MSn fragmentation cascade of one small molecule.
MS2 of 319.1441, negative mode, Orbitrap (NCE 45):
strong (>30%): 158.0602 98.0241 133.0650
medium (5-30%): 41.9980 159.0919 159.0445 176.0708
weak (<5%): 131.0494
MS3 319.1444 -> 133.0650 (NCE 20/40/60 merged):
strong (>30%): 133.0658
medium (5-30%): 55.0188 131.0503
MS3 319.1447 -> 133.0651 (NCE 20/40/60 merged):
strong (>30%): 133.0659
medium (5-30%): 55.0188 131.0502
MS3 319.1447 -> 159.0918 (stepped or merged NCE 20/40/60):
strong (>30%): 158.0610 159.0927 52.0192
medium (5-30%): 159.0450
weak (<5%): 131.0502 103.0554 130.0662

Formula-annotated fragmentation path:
C20H19N2O2- -(C11H10N2O)-> C9H9O-
C20H19N2O2- -(C11H10N2O)-> C9H9O-
C20H19N2O2- -(C10H8O2)-> C10H11N2-
1. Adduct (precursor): [M-H]-
2. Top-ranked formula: C20H20N2O2
3. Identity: N-[2-(1H-indol-3-yl)ethyl]-4-oxo-4-phenylbutanamide
4. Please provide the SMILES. N(CCc1c[nH]c2ccccc12)C(=O)CCC(=O)c1ccccc1
